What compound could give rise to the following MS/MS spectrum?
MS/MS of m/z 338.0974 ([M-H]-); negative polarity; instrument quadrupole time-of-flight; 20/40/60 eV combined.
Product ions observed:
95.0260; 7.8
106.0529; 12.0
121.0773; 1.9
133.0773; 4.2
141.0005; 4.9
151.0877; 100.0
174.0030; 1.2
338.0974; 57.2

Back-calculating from [M-H]-, 338.0974 + 1.0073 yields a neutral mass of 339.1047 Da.
Formula: C15H18FN3O3S, -1.8 ppm, RDBE 8 (one of 73 candidates at 10 ppm).
Fragment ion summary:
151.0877 C8H11N2O-, loss of C7H6FNO2S
141.0005 C6H5O2S-, loss of C9H12FN3O
133.0773 C8H9N2-, loss of C7H8FNO3S
Substructure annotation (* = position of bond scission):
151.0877 *C1CCCOC1c1cn[nH]c1
141.0005 *c1ccccc1S(*)(=O)=O
Note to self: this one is O=S(=O)(NCC1CCCOC1c1cn[nH]c1)c1ccccc1F, C15H18FN3O3S.
